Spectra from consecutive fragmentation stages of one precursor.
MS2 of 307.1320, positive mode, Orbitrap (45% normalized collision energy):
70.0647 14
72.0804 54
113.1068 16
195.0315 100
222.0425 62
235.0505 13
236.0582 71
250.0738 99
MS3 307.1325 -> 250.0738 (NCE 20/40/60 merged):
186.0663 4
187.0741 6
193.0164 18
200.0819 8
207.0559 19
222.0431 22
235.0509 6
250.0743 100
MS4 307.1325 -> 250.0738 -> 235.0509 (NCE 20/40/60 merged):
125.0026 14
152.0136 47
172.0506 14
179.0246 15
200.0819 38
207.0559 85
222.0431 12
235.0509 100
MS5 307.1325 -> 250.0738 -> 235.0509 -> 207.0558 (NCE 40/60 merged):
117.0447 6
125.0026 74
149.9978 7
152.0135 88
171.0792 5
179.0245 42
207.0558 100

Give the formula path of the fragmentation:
C15H20ClN4O+ -(C3H7N)-> C12H13ClN3O+ -(CH3)-> C11H10ClN3O+ -(CO)-> C10H10ClN3+
ADDUCT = [M+H]+
FORMULA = C15H19ClN4O
SMILES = COc1cc2ncnc(N3CCCN(C)CC3)c2cc1Cl
